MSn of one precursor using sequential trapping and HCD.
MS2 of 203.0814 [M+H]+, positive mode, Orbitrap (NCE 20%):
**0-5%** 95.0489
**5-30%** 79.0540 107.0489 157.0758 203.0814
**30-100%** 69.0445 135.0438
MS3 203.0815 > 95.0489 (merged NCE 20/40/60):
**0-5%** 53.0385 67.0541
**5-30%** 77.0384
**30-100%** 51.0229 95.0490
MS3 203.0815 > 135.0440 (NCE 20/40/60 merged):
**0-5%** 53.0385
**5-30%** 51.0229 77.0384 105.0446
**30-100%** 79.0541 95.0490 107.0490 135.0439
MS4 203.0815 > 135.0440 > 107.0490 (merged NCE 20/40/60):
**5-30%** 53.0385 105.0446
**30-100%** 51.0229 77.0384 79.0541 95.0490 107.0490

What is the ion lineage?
C11H11N2O2+ -(C3H4N2)-> C8H7O2+ -(CO)-> C7H7O+
What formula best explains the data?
C11H10N2O2
Any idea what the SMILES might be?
O=C(O)C(c1ccccc1)n1cccn1
